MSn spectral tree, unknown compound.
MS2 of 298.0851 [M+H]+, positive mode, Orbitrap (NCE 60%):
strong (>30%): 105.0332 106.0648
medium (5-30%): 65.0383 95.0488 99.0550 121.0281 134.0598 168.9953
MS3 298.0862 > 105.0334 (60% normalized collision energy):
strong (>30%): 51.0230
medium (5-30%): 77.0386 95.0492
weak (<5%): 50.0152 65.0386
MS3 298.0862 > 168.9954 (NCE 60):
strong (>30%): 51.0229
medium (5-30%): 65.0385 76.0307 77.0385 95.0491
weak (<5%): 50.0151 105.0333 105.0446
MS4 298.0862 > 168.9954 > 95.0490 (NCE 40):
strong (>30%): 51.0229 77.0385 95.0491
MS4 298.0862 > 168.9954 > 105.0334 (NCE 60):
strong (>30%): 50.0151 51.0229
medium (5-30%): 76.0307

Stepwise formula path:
C12H16N3O4S+ -(C5H11N3O3S)-> C7H5O+
C12H16N3O4S+ -(C5H11N3O)-> C7H5O3S+ -(O2S)-> C7H5O+
1. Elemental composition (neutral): C12H15N3O4S
2. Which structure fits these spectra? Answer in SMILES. c1c(C(=O)NC)cccc1S(=O)(=O)N1CCNC(=O)C1
